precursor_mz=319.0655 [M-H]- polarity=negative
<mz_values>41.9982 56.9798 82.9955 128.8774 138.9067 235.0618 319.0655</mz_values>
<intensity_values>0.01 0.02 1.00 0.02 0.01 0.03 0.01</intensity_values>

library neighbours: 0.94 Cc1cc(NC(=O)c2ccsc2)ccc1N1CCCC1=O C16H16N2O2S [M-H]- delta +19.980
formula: C17H12N4OS
precursor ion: C17H11N4OS-
fragments: 235.0618 C13H7N4O-, 82.9955 C4H3S-
groups: amide; benzene ring; thiophene
smiles: O=C(Nc1ccc2nn(-c3ccccc3)nc2c1)c1cccs1
name: N-(2-phenyl-2H-benzotriazol-5-yl)thiophene-2-carboxamide
instrument: Orbitrap ID-X
collision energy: NCE 45
